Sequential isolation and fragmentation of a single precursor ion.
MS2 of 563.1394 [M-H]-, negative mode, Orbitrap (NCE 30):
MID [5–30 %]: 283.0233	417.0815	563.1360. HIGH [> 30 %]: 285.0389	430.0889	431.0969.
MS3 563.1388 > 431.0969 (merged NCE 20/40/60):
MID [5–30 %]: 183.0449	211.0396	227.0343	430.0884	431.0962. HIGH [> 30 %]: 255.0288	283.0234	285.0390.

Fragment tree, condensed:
C26H27O14- -(C5H8O4)-> C21H19O10-
FORMULA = C26H28O14
NP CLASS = Shikimates and Phenylpropanoids / Flavonoids
NAME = Kaenpferol 3-xyloside 7-rhamnoside
SMILES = CC1OC(Oc2cc(O)c3c(=O)c(OC4OCC(O)C(O)C4O)c(-c4ccc(O)cc4)oc3c2)C(O)C(O)C1O
MAIN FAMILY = Fabaceae
